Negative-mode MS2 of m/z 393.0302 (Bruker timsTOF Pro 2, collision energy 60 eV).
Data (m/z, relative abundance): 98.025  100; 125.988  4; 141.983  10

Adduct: [M-H]-
Candidate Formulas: C11H16ClN6O4PS (-1.3 ppm), C17H15ClN2O5S (-3.9 ppm), C10H12ClF5N6OS (-6.9 ppm); 238 CHNOPSFCl formulas within 10 ppm
Formula: C17H15ClN2O5S
Fragments: 98.025 C4H4NO2-
Groups: imide; phenol; aniline nitrogen; sulfonamide; benzene ring; aryl chloride
Smiles: O=C1CCC(=O)N1Cc1ccc(NS(=O)(=O)c2cccc(Cl)c2O)cc1
